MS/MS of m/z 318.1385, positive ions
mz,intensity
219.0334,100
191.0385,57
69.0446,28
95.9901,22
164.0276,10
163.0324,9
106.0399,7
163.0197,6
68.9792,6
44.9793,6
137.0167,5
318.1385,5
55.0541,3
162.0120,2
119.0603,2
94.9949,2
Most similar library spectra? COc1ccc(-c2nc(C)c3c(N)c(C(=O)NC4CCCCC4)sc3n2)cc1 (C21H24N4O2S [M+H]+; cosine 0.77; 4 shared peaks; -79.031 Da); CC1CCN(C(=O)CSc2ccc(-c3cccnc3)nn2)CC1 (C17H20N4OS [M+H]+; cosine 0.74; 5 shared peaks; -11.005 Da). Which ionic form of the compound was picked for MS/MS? [M+H]+. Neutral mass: 317.1310. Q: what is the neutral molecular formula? C15H19N5OS. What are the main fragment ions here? 219.0334 C9H7N4OS+, 191.0385 C8H7N4S+, 164.0276 C7H6N3S+, 163.0197 C7H5N3S+, 137.0167 C6H5N2S+, 95.9901 C4H2NS+, 69.0446 C3H5N2+, 44.9793 CHS+. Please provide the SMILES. C1CCC(NC(=O)CSc2ccc(-n3cccn3)nn2)CC1. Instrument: Orbitrap ID-X, MSn scans merged into one pseudo-MS2. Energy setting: stepped or merged NCE 15/20/40/60.
